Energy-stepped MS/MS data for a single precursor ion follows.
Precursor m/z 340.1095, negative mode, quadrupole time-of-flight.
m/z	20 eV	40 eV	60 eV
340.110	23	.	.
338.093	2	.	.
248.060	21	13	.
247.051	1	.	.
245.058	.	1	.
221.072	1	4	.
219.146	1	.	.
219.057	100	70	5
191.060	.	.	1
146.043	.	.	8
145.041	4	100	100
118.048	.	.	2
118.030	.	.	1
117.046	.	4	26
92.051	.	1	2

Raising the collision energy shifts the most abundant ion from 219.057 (C14H7N2O-) to 145.041 (C8H5N2O-).
{"adduct": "[M-H]-", "formula": "C21H15N3O2", "name": "N-phenyl-3-(quinoxalin-2-yloxy)benzamide", "smiles": "c1cccc2nc(Oc3cccc(C(=O)Nc4ccccc4)c3)cnc12"}
